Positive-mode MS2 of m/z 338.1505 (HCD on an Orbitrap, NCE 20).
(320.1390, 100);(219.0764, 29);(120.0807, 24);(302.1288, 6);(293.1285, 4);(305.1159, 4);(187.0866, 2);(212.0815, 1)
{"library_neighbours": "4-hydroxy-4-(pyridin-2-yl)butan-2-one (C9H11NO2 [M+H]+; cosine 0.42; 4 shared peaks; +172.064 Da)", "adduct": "[M+H]+", "formula": "C19H19N3O3", "fragments": "320.1390 C19H18N3O2+, 305.1159 C18H15N3O2+, 302.1288 C19H16N3O+, 120.0807 C8H10N+", "neutral_losses": "H2O (water) to 320.1390; H4O2 (two waters) to 302.1288", "smiles": "COc1cccc(-c2cc(C(=O)Nc3cc(CO)ccc3C)[nH]n2)c1"}
